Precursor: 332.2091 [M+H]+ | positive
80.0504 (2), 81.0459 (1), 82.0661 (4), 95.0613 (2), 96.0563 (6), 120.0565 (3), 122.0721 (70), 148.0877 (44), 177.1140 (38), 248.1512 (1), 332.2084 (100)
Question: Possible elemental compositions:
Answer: C15H30N3O3P (-2.0 ppm), C17H25N5O2 (+3.0 ppm), C14H29N5O2S (-7.2 ppm), C14H26F5N3 (-8.7 ppm), C22H25N3 (-9.1 ppm); 16 CHNOPSFCl formulas within 10 ppm
Question: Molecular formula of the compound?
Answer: C17H25N5O2
Question: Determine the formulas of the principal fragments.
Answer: 177.1140 C9H13N4+; 148.0877 C8H10N3+; 122.0721 C6H8N3+; 120.0565 C6H6N3+; 96.0563 C4H6N3+; 82.0661 C5H8N+
Question: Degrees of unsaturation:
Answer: 8
Question: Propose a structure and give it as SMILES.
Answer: O1CCN(C(=O)CN2CCN(c3cccnn3)CC2)C(C2CC2)C1
Question: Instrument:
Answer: Bruker timsTOF Pro 2
Question: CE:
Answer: 20/40/60 eV combined
Question: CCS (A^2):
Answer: 183.4
